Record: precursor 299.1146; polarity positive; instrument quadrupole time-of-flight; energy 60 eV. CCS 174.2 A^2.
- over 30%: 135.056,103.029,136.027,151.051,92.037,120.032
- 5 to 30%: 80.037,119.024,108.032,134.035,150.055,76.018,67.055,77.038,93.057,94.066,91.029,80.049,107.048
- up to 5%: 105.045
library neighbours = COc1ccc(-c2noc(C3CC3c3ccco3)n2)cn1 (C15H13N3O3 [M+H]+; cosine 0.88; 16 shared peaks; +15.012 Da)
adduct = [M+H]+
formula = C15H14N4O3
precursor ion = C15H15N4O3+
fragments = 134.035 C6H4N3O+, 93.057 C6H7N+, 76.018 C5H2N+
smiles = COc1ccc(-c2noc(-c3noc4c3CCCC4)n2)cn1
